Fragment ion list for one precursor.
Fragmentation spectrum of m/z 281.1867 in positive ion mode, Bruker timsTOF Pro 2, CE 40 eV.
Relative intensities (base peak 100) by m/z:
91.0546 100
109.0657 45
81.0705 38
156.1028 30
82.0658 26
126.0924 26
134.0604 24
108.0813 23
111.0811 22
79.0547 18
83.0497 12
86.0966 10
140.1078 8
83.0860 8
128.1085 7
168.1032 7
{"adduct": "[M+H]+", "precursor_ion": "C15H25N2O3+", "fragments": "156.1028 C8H14NO2+, 134.0604 C8H8NO+, 126.0924 C7H12NO+, 109.0657 C7H9O+, 108.0813 C7H10N+, 91.0546 C7H7+, 82.0658 C5H8N+, 81.0705 C6H9+", "formula": "C15H24N2O3", "smiles": "CCC1(CC)CC(=O)N(CC2CCNC(=O)CC2)C1=O"}
